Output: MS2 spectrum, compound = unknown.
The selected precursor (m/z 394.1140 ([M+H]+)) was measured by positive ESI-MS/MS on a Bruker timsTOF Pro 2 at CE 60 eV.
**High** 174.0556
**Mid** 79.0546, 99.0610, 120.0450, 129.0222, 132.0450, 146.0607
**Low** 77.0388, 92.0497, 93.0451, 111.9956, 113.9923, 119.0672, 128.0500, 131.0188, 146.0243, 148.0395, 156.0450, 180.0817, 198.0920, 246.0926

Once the [M+H]+ adduct is accounted for, M = 394.1140 - 1.0073 = 393.1067 Da.
Of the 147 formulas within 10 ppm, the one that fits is C19H18ClF2N3O2 (+3.0 ppm, RDBE 11).
Can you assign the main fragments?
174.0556 C10H8NO2+, loss of C9H11ClF2N2
128.0500 C6H7FNO+, loss of C13H12ClFN2O
99.0610 C6H8F+, loss of C13H11ClFN3O2
79.0546 C6H7+, loss of C13H12ClF2N3O2
77.0388 C6H5+, loss of C13H14ClF2N3O2; phenyl
Substructure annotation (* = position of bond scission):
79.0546 *c1ccccc1*
77.0388 *c1ccccc1*
The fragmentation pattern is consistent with O=C(Nc1ccc(Cl)cn1)c1ccccc1NC(=O)C1CCC(F)(F)CC1, formula C19H18ClF2N3O2.
